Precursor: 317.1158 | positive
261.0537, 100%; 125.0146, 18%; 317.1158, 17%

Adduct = [M+H]+
Neutral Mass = 316.1091
Formula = C16H17ClN4O
Fragments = 261.0537 C12H10ClN4O+; 125.0146 C7H6Cl+
Diagnostic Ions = 125.0146 = chlorobenzyl
Rdbe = 10
Smiles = CC(C)(C)n1ncc2c(=O)n(Cc3ccccc3Cl)cnc21
Instrument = Orbitrap ID-X
Collision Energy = 20% (normalized)
